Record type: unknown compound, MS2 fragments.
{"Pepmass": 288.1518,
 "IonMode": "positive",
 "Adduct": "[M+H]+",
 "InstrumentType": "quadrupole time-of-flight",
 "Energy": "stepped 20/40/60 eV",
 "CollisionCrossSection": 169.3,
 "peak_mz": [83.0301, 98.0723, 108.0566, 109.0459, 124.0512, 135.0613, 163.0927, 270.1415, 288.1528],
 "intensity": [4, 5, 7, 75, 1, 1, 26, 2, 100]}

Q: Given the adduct [M+H]+, what is the neutral mass? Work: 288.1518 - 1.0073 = 287.1445 Da.
Elemental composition C16H18FN3O (+3.9 ppm, RDBE 9), picked from 16 formulas within 10 ppm.
Top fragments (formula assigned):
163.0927 C11H12F+, loss of C5H7N3O
109.0459 C7H6F+, loss of C9H13N3O; fluorobenzyl
98.0723 C4H8N3+, loss of C12H11FO
The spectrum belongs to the C16H18FN3O compound C1CCCC1(C(=O)Nc1ccn(C)n1)c1cccc(F)c1.
